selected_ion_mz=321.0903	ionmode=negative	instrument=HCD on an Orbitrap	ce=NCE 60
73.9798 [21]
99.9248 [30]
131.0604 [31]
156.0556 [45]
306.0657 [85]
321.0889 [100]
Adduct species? [M-H]-
Possible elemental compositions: C16H19FN2S2 (+0.6 ppm), C10H19ClN6O2S (-0.9 ppm), C11H22F3O3PS (-1.1 ppm), C15H21ClF2OS (+1.9 ppm), C18H15ClN4 (-2.9 ppm); 34 CHNOPSFCl formulas within 5 ppm
Best-fit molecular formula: C18H15ClN4
Which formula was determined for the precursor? C18H14ClN4-
Which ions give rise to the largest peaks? 306.0657 C17H11ClN4-, 131.0604 C8H7N2-
Compute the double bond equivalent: 13
Top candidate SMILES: c1cccc(-c2cc3c(nn2)N(C)c2cc(C)c(Cl)cc2N3)c1
